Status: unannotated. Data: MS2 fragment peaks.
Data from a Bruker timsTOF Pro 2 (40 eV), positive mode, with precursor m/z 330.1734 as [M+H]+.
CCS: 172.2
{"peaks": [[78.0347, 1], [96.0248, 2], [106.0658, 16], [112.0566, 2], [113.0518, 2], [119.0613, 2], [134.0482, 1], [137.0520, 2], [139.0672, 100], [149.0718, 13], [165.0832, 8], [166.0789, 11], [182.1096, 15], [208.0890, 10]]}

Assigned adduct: [M+H]+. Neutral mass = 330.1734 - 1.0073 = 329.1661 Da.
Elemental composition C17H20FN5O (+2.8 ppm, RDBE 10), picked from 33 formulas within 10 ppm.
Top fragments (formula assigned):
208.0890 C10H11FN3O+, loss of C7H10N2
182.1096 C9H13FN3+, loss of C8H8N2O
166.0789 C8H9FN3+, loss of C9H12N2O
149.0718 C8H9N2O+, loss of C9H12FN3
139.0672 C7H8FN2+, loss of C10H13N3O
Everything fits c1ccnc(N2CCN(C(=O)NC(C)c3cccnc3)CC2)c1F, a C17H20FN5O molecule.
